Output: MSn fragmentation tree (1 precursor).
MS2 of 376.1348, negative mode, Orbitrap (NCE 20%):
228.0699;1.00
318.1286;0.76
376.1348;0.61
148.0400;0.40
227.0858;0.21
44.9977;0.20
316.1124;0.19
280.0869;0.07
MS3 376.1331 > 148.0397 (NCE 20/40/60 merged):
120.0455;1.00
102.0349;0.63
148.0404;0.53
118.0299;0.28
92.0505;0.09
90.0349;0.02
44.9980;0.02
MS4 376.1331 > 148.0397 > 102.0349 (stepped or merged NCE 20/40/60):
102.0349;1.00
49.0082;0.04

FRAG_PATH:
C18H22N3O4S- -(C10H16N2O2S)-> C8H6NO2- -(CH2O2)-> C7H4N-
ADDUCT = [M-H]-
FORMULA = C18H23N3O4S
SMILES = CCC(C)NS(=O)(=O)c1ccc(OCC(=O)NCc2ccncc2)cc1
